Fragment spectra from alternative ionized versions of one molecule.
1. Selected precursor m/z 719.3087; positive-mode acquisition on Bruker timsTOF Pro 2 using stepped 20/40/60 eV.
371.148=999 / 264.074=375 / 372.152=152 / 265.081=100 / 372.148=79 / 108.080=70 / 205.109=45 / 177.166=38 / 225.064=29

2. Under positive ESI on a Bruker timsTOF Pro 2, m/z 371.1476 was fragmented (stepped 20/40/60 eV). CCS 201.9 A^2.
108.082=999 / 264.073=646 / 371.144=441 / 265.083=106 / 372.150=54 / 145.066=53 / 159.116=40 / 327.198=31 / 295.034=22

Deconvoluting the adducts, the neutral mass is 348.1597 from 719.3087 as [2M+Na]+, 348.1584 from 371.1476 as [M+Na]+.
{"formula": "C20H20N4O2", "fragments": "from the [M+Na]+ precursor, 265.083 C13H12N3NaO2+, 264.073 C13H11N3NaO2+, 108.082 C7H10N+", "smiles": "c1ccc(C(=O)NCc2ccc(C)n2C)cc1NC(=O)c1cccnc1", "name": "N-(3-{[(1,5-dimethyl-1H-pyrrol-2-yl)methyl]carbamoyl}phenyl)pyridine-3-carboxamide"}
